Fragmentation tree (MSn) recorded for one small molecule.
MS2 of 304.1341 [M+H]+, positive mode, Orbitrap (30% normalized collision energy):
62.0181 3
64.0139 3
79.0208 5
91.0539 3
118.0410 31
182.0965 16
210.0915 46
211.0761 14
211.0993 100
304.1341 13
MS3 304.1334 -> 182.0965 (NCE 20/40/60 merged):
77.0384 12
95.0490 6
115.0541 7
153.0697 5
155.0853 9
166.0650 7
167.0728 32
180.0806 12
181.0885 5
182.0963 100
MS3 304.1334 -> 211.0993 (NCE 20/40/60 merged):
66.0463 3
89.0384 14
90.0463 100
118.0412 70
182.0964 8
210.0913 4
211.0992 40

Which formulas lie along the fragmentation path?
C20H18NO2+ -(C7H6O2)-> C13H12N+
C20H18NO2+ -(C6H5O)-> C14H13NO+
Assigned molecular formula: C20H17NO2. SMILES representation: O=C(Nc1ccccc1)c1ccc(COc2ccccc2)cc1.
